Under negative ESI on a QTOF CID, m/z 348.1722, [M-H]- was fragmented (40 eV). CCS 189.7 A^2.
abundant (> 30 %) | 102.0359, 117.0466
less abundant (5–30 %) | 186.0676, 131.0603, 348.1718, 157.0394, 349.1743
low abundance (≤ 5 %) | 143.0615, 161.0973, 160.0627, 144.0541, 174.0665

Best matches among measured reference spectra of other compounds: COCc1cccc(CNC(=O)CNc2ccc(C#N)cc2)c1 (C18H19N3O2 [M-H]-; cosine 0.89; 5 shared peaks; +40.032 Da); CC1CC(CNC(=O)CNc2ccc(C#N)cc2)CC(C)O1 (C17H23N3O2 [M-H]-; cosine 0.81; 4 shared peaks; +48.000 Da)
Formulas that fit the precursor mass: C21H23N3O2 (+1.3 ppm), C19H28NO3P (-3.4 ppm), C16H29FNO4P (-6.7 ppm), C15H28ClN3O4 (+7.6 ppm), C16H21F2N7 (-9.1 ppm); 39 CHNOPSFCl formulas within 10 ppm
Which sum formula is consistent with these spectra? C21H23N3O2
For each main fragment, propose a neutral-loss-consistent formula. 186.0676 C10H8N3O-; 117.0466 C7H5N2-; 102.0359 C7H4N-
Functional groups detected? amide; aniline nitrogen; nitrile; benzene ring
Give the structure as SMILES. N#Cc1ccc(NCC(=O)NCC2(c3ccccc3)CCOCC2)cc1
